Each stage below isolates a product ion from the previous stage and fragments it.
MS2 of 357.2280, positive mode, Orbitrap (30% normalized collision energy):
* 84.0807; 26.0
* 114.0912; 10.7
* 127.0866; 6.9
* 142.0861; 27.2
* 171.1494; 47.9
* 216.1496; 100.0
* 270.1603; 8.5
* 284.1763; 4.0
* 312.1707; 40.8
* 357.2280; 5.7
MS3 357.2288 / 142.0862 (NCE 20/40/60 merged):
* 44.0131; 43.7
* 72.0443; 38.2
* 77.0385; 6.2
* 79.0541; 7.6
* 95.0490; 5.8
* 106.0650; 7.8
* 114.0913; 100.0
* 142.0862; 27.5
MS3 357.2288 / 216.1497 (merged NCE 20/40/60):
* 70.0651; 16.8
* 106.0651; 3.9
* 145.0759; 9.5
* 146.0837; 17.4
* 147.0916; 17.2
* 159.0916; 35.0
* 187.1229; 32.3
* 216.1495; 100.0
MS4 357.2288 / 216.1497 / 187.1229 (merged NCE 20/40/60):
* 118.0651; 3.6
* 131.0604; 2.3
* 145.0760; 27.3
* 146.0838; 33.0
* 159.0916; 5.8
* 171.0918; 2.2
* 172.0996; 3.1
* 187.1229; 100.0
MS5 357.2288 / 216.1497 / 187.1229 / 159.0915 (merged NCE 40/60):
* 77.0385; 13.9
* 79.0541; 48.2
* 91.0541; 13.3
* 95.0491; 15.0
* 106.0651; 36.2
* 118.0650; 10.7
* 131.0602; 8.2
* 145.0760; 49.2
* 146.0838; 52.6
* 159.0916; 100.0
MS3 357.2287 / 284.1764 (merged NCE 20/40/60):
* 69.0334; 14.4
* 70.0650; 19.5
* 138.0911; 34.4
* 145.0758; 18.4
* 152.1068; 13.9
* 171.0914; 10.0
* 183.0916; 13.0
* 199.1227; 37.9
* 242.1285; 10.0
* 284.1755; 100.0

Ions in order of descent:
C20H29N4O2+, minus C13H17N3 gives C7H12NO2+
C20H29N4O2+, minus C7H11NO2 gives C13H18N3+, minus CH3N gives C12H15N2+, minus C2H4 gives C10H11N2+
C20H29N4O2+, minus C3H7NO gives C17H22N3O+
Question: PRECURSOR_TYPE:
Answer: [M+H]+
Question: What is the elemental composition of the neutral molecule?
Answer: C20H28N4O2
Question: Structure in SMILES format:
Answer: CCNC(=O)CCCC(=O)N1CCCC(c2nc3ccc(C)cc3[nH]2)C1
